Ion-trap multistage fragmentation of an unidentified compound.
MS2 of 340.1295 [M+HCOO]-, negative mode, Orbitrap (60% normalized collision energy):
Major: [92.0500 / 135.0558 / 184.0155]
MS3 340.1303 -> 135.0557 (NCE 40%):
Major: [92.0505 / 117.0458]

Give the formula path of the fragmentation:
C18H18N3O4- -(C11H11NO3)-> C7H7N2O-
1. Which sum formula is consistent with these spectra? C17H17N3O2
2. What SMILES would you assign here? NC(=O)c1ccc(NC(=O)N2CCc3ccccc3C2)cc1
